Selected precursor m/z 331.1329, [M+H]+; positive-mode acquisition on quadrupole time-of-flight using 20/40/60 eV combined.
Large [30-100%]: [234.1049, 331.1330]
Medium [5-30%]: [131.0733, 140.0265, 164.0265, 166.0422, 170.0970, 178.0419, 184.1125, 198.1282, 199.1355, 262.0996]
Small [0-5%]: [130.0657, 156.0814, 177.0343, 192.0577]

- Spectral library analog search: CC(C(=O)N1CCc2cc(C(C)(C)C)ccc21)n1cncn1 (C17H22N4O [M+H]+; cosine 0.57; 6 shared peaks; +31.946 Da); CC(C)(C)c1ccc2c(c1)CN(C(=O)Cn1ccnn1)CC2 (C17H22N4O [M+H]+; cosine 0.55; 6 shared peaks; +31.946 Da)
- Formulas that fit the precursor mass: C17H19ClN4O (+2.7 ppm), C15H15FN6O2 (+4.8 ppm), C20H17F3O (+7.5 ppm); 63 CHNOPSFCl formulas within 10 ppm
- What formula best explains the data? C17H19ClN4O
- Precursor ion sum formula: C17H20ClN4O+
- What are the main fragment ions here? 234.1049 C14H17ClN+; 164.0265 C9H7ClN+; 140.0265 C7H7ClN+
- State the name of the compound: 1-{7'-chloro-1',2'-dihydrospiro[cyclopentane-1,3'-indol]-1'-yl}-2-(1H-1,2,4-triazol-1-yl)propan-1-one
- Please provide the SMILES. C(=O)(C(C)n1cncn1)N1CC2(CCCC2)c2cccc(Cl)c21
